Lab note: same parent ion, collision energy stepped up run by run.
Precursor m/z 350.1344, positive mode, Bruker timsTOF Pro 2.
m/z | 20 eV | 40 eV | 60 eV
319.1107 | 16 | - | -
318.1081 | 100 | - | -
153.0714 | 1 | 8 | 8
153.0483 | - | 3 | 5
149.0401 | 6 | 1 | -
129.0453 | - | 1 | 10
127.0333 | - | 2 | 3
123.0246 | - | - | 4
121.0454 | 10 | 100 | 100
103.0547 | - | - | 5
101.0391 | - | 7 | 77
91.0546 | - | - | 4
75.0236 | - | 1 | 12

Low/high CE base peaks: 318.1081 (C16H17FN3OS+) / 121.0454 (C8H6F+).
Precursor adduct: [M+H]+
What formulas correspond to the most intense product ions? 318.1081 C16H17FN3OS+; 121.0454 C8H6F+; 101.0391 C8H5+
What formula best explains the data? C17H20FN3O2S
Structure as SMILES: COC(C)(C(=O)N1CCN(c2nccs2)CC1)c1ccccc1F
